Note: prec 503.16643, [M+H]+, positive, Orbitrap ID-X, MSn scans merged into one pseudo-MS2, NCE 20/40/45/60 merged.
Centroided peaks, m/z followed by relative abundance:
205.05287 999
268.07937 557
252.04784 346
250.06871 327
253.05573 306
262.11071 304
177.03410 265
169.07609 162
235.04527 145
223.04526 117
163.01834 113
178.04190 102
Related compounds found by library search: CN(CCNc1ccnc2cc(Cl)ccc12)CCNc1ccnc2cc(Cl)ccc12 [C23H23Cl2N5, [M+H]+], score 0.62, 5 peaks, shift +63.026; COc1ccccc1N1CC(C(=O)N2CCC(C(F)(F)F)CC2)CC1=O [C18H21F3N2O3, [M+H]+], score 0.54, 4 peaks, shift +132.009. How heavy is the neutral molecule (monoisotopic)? 502.1594. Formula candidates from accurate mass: C28H27ClN4OS (-0.5 ppm), C13H28ClF4N8O4P (-0.8 ppm), C15H32Cl2N10OS2 (+2.5 ppm); 221 CHNOPSFCl formulas within 5 ppm. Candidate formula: C28H27ClN4OS. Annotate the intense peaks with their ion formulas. 268.07937 C16H14NOS+; 252.04784 C15H10NOS+; 205.05287 C11H10ClN2+. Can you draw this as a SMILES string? Cc1ccc(NCCN(C)CCNc2ccnc3cc(Cl)ccc23)c2c(=O)c3ccccc3sc12.
